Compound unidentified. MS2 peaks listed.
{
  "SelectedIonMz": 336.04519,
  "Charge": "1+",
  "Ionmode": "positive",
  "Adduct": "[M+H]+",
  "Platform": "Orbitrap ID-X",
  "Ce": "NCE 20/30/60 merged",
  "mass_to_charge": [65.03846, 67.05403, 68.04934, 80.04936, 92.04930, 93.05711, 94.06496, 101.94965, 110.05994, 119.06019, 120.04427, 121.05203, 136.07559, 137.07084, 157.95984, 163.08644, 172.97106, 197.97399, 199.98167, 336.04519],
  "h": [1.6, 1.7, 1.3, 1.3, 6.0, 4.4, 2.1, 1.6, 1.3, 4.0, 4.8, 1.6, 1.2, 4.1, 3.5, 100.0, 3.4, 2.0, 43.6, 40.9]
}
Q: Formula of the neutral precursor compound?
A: C13H14BrN5O
Q: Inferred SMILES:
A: O=c1cc(C2CC2)ncn1CCNc1ncc(Br)cn1
